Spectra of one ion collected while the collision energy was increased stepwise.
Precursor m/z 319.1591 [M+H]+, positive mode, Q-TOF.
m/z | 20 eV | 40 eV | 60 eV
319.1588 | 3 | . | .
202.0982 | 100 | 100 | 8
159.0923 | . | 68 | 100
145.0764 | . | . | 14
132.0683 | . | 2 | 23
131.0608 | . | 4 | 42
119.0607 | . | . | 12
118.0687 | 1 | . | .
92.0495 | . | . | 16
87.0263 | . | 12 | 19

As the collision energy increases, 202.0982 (C11H12N3O+) gives way to 159.0923 (C10H11N2+) as the dominant ion.
fragments: 202.0982 C11H12N3O+, 159.0923 C10H11N2+, 145.0764 C9H9N2+, 132.0683 C8H8N2+, 131.0608 C8H7N2+, 119.0607 C7H7N2+, 92.0495 C6H6N+, 87.0263 C4H7S+
formula: C16H22N4OS
smiles: CN(C(=O)NCCCc1nc2ccccc2[nH]1)C1CCSC1
